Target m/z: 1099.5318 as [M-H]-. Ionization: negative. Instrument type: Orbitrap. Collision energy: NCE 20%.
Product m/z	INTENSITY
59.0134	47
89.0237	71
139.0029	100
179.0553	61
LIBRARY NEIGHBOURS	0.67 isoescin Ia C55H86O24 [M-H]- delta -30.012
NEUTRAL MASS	1100.5403
FORMULA	C54H84O23
SMILES	CC(=O)OC(C)C(C)C(=O)OCC12C3CC4(C)C(=CCC5C6(C)CCC(OC7OC(C(=O)O)C(OC8OC(CO)C(O)C(O)C8O)C(O)C7OC7OCC(O)C(O)C7O)C(C)(CO)C6CCC54C)C1CC(C)(C)C(O3)C2O
NAME	Sodium aescinate
